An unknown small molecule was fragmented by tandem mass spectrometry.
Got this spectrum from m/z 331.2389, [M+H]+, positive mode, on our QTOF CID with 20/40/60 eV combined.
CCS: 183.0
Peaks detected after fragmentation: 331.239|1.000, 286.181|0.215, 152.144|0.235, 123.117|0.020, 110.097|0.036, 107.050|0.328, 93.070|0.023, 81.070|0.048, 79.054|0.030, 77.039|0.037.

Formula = C20H30N2O2
Smiles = C1CC2(CCC(N(C)C)CC2)CCN1C(=O)Cc1ccc(O)cc1
